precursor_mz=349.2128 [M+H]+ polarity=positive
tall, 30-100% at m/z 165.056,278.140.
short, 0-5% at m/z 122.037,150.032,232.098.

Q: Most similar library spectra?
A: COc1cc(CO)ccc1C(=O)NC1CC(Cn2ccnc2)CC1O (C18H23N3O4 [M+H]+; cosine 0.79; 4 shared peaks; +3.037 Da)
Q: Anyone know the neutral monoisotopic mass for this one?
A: 348.2049
Q: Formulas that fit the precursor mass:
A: C19H34ClFS (+0.4 ppm), C19H28N2O4 (+1.8 ppm), C9H27ClF2N10 (-6.2 ppm); 30 CHNOPSFCl formulas within 10 ppm
Q: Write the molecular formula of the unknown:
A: C19H28N2O4
Q: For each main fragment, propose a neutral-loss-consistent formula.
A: 278.140 C15H20NO4+, 165.056 C9H9O3+
Q: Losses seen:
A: C4H9N (pyrrolidine) to 278.140
Q: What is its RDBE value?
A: 7
Q: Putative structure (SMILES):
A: COc1ccc(C(=O)N2CC(OC)CC2CN2CCCC2)c(OC)c1
Q: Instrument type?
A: Bruker timsTOF Pro 2
Q: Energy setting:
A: 40 eV
Q: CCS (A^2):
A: 184.8
